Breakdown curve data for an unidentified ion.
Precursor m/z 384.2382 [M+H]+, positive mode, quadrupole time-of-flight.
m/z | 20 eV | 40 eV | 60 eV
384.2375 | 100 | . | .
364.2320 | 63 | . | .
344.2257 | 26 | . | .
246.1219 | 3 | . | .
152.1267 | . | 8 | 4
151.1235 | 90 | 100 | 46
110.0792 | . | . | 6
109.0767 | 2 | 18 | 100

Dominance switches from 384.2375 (C19H29F3N5+) to 109.0767 (C6H9N2+) across the collision energy range.
Neutral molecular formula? C19H28F3N5
In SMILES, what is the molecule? CCCn1nc(C)c(CN(C)CC2CCc3nc(C(F)(F)F)cn3C2)c1C
